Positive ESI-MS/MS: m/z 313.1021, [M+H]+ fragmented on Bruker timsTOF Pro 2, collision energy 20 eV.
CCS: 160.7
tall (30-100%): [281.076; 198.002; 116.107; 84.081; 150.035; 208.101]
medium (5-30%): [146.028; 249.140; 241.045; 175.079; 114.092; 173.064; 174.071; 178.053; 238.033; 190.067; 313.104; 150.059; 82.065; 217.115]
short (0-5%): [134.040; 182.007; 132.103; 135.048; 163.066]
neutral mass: 312.0944
neutral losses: CH4O (methanol) to 281.076
formula: C14H17FN2O3S
rdbe: 7
smiles: C=CCN(CCOC)S(=O)(=O)c1c[nH]c2cccc(F)c12
